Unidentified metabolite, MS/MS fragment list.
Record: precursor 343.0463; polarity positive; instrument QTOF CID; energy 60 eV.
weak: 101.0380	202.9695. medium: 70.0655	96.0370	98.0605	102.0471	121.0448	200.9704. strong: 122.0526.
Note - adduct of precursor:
[M+H]+
Molecular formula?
C14H16BrFN2O2
Inferred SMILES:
CN1CC(C(=O)NCCc2ccc(F)c(Br)c2)CC1=O
